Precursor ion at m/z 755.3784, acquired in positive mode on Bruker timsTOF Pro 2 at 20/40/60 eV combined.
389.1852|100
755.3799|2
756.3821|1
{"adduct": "[2M+Na]+", "formula": "C22H26N2O3"}
